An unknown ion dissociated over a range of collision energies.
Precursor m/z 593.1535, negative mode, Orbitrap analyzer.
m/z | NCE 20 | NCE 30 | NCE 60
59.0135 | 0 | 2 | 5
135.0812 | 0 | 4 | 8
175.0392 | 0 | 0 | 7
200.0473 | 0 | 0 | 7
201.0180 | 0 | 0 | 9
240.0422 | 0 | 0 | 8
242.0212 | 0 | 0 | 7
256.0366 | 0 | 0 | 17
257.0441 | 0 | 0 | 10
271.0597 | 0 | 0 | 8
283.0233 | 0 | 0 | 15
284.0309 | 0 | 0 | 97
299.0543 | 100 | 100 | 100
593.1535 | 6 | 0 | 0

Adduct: [M-H]-
Formula: C27H30O15
Np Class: Shikimates and Phenylpropanoids > Coumarins
Smiles: c1(O)cc(-c2cc(=O)oc3cc(OC)cc(OC4OC(COC5OCC(O)(CO)C5O)C(O)C(O)C4O)c23)ccc1O
Main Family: Rubiaceae
